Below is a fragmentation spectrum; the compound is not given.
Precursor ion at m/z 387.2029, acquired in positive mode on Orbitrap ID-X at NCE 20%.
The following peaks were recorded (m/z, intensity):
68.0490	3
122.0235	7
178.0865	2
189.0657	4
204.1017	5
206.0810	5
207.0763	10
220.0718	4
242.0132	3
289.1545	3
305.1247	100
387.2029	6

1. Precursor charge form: [M+H]+
2. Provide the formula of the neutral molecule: C20H26N4O4
3. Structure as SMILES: C1CCCCC1Oc1cc(C(=O)N2CC(O)CC2c2nnc(CC)o2)ccn1
4. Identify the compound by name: (3R,5R)-1-[2-(cyclohexyloxy)pyridine-4-carbonyl]-5-(5-ethyl-1,3,4-oxadiazol-2-yl)pyrrolidin-3-ol
